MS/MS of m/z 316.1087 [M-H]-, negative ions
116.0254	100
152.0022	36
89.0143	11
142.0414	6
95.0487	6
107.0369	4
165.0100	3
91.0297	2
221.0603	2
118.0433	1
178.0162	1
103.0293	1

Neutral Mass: 317.1156
Candidate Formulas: C14H16ClN7 (+1.3 ppm), C12H15N9S (-3.6 ppm), C11H16FN5O5 (+7.7 ppm), C11H24FNO4S2 (+9.1 ppm), C11H20ClN7S (-9.4 ppm); 51 CHNOPSFCl formulas within 10 ppm
Formula: C14H16ClN7
Fragments: 152.0022 C6H3ClN3-; 142.0414 C8H4N3-; 116.0254 C6H2N3-; 95.0487 C4H5N3-; 89.0143 C5HN2-
Smiles: Cc1nc(CN2CCN(c3ncc(C#N)cc3Cl)CC2)n[nH]1
Name: 5-chloro-6-{4-[(5-methyl-1H-1,2,4-triazol-3-yl)methyl]piperazin-1-yl}pyridine-3-carbonitrile
Instrument: Bruker timsTOF Pro 2
Collision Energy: 60 eV
Ccs: 178.5
